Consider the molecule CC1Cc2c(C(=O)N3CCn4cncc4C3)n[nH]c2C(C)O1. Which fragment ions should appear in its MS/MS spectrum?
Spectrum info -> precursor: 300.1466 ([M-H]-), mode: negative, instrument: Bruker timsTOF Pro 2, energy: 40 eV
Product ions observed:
large [over 30%]: [107.0607, 176.0834]
medium [5 to 30%]: [220.1085]
small [up to 5%]: [133.0747, 145.0392, 149.0750, 151.0887, 177.0797]
CCS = 189.8
